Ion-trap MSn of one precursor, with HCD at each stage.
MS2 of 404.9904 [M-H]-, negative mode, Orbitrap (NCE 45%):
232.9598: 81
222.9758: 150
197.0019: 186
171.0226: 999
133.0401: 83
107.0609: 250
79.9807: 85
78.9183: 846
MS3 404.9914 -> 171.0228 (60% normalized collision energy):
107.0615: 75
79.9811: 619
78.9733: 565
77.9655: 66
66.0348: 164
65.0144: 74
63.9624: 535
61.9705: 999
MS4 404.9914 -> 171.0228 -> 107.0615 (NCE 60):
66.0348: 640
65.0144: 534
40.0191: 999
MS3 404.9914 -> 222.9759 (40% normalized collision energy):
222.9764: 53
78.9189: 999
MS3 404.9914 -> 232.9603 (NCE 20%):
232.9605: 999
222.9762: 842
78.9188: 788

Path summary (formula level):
C17H14BrN2O3S- -(C11H7BrO)-> C6H7N2O2S-
C17H14BrN2O3S- -(C7H6N2O2S)-> C10H8BrO-
formula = C17H15BrN2O3S
smiles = c1c(NC(=O)C2C3Cc4c(Br)cccc4C32)cccc1S(N)(=O)=O
